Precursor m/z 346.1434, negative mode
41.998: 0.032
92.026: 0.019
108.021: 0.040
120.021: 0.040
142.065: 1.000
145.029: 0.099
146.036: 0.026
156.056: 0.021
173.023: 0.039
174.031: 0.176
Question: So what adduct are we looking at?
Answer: [M-H]-
Question: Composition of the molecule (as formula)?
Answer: C22H21NO3
Question: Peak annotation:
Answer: 174.031 C10H6O3-; 173.023 C10H5O3-; 145.029 C9H5O2-; 142.065 C10H8N-; 120.021 C7H4O2-; 41.998 CNO-
Question: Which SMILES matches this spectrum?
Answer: CCOc1ccc(C(=O)CCC(=O)Nc2cccc3ccccc23)cc1
Question: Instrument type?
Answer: Orbitrap ID-X
Question: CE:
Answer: NCE 60
